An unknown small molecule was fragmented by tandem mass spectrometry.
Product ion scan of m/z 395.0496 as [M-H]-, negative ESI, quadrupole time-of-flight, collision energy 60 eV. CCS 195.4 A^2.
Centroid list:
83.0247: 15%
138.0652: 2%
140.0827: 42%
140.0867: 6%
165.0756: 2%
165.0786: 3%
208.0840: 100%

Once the [M-H]- adduct is accounted for, M = 395.0496 + 1.0073 = 396.0569 Da.
Accurate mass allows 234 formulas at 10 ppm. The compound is C15H14ClFN6O2S (-0.7 ppm, 11 rings plus double bonds).
How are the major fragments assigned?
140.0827 C6H10N3O-, loss of C9H3ClFN3OS
83.0247 C3H3N2O-, loss of C12H10ClFN4OS
Assign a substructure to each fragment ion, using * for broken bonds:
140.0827 *N1CCN2C(=O)NCC2C1
83.0247 *C1CNC(=O)N1*
Formula C15H14ClFN6O2S - structure O=C(Nc1nnc(-c2ccc(Cl)cc2F)s1)N1CCN2C(=O)NCC2C1.
Heads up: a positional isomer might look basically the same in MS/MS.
